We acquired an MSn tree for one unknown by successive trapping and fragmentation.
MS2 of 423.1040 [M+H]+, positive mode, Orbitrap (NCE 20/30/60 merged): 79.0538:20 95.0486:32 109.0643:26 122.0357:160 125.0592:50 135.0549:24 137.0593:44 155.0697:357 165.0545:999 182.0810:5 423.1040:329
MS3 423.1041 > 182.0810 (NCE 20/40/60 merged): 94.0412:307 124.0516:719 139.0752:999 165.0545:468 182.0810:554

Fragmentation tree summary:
C19H23N2O5S2+ -(C10H11NO2S2)-> C9H12NO3+
Formula	C19H22N2O5S2
Smiles	COc1cc(OC)cc(C(=O)N2CC3CC2CC3NS(=O)(=O)c2cccs2)c1
